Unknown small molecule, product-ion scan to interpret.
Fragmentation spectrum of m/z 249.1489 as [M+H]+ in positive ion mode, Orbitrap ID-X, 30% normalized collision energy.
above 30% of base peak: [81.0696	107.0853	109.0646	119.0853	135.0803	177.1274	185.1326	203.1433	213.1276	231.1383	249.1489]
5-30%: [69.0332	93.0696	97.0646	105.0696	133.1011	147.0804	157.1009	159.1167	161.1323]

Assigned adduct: [M+H]+. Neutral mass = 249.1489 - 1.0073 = 248.1416 Da.
Note: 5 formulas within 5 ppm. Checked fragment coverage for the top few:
C8H20N6OS -1.2 ppm, 37%
C15H20O3 +1.5 ppm, 96%
C13H22F2S +2.4 ppm, 20%
C12H21FO4 -3.1 ppm, 23%
C10H21ClN4O +5.0 ppm, 20%
Checked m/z 135.0803 again - fits C9H11O+ under C15H20O3, nothing fits under C8H20N6OS.
Given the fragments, C15H20O3 is the most plausible formula (+1.5 ppm; RDBE 6).
Interpreting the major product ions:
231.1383 C15H19O2+, loss of water (H2O)
213.1276 C15H17O+, loss of two waters (H4O2)
203.1433 C14H19O+, loss of formic acid (or H2O + CO) (CH2O2)
185.1326 C14H17+, loss of CH4O3
177.1274 C12H17O+, loss of C3H4O2
135.0803 C9H11O+, loss of C6H10O2
119.0853 C9H11+, loss of C6H10O3
107.0853 C8H11+, loss of C7H10O3
81.0696 C6H9+, loss of C9H12O3
Product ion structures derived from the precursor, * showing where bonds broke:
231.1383 *C(=O)C(=C)C1CCC(C)C2CC(=O)C(C)=C2C1
203.1433 *C(=C)C1CCC(C)C2CC(=O)C(C)=C2C1
177.1274 *C1CCC(C)C2CC(=O)C(C)=C2C1
Here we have Rupestonic acid, C15H20O3, whose SMILES is C=C(C(=O)O)C1CCC(C)C2CC(=O)C(C)=C2C1.
